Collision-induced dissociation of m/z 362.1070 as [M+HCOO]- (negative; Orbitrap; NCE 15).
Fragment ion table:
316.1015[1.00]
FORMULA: C15H13F2N5O
SMILES: c1cccc(-n2cc(C(=O)Nc3cnn(C(F)F)c3)c(C)n2)c1
